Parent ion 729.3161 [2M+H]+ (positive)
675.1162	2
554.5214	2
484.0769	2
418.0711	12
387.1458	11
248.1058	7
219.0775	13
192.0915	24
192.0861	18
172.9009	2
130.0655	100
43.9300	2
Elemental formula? C20H20N4O3. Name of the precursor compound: 3,5-diacetamido-N-[(1H-indol-2-yl)methyl]benzamide. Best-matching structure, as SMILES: CC(=O)Nc1cc(NC(C)=O)cc(C(=O)NCc2cc3ccccc3[nH]2)c1. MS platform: Bruker timsTOF Pro 2. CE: 60 eV. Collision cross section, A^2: 250.9.
